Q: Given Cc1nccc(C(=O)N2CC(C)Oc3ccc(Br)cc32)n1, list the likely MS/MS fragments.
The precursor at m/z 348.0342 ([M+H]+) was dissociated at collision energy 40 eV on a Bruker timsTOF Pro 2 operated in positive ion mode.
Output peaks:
above 30% of base peak: 93.045, 94.053, 240.114 | 5-30%: 197.955, 307.006, 156.069, 226.098, 226.994
